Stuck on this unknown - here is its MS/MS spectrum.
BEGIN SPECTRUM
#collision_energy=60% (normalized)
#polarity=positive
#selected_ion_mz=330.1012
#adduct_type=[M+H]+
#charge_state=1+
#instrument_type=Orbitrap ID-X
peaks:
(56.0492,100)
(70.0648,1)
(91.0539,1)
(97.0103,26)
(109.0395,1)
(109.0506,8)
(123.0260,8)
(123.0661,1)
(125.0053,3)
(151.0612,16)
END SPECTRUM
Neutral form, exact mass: 329.0946
What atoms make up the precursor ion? C15H16N5O2S+
Note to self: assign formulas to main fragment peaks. 151.0612 C6H7N4O+, 109.0506 C4H5N4+, 97.0103 C5H5S+, 56.0492 C3H6N+
m/z 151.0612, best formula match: C6H7N4O+
Interpret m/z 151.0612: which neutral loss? C9H9NOS
Empirical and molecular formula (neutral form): C15H15N5O2S
Total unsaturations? 11
Does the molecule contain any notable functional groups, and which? amide, thiophene, pyrimidine
Any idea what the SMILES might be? C1C(Oc2cc(C)nc3ncnn23)CN1C(=O)Cc1ccsc1
